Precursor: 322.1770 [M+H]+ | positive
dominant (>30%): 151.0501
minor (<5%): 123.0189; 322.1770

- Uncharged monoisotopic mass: 321.1689
- Formula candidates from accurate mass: C9H23N9O2S (+0.6 ppm), C19H22F3N (-2.2 ppm), C16H23N3O4 (+2.7 ppm); 11 CHNOPSFCl formulas within 5 ppm
- What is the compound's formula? C16H23N3O4
- Peak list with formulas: 151.0501 C7H7N2O2+
- Structure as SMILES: O=C(c1cnn2c1OCCC2)N1CCOC2(CCOCC2)CC1
- Instrument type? Orbitrap ID-X
- CE: NCE 30
